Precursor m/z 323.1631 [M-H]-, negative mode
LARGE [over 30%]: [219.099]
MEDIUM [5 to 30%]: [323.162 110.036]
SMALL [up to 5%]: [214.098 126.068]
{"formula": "C17H20N6O", "precursor_ion": "C17H19N6O-", "smiles": "CCc1nc(CNC(=O)c2ccn(CCc3ccccc3)n2)n[nH]1", "instrument": "Bruker timsTOF Pro 2", "collision_energy": "20 eV", "ccs": "184.8"}
